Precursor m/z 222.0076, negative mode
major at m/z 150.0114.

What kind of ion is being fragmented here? [M-H]-
Possible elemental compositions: C9H6ClN3O2 (+0.1 ppm), C6H9NO6S (-0.8 ppm), C7H2FN5O3 (+3.2 ppm); 6 CHNOPSFCl formulas within 5 ppm
Neutral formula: C9H6ClN3O2
So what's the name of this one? 1-(2-chlorophenyl)-1H-1,2,3-triazole-5-carboxylic acid
Assigned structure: OC(=O)c1cnnn1-c1ccccc1Cl
Instrument: Orbitrap ID-X
Energy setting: NCE 20
